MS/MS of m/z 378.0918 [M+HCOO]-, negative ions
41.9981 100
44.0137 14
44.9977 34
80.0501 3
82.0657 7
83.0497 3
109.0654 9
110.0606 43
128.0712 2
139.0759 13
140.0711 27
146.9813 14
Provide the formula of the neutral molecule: C15H18ClF2NO3
Annotated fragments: 140.0711 C7H10NO2-, 110.0606 C6H8NO-, 41.9981 CNO-
Diagnostic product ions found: 41.9981 = cyanate
Structure, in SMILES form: C(O)CC(NC(=O)c1cc(F)c(F)cc1Cl)C1CCOCC1
Instrument: Orbitrap ID-X
Which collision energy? NCE 60
